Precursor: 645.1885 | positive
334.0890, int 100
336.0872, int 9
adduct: [2M+Na]+
formula: C15H18FNO3S
instrument: Bruker timsTOF Pro 2
collision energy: 40 eV
ccs: 250.3
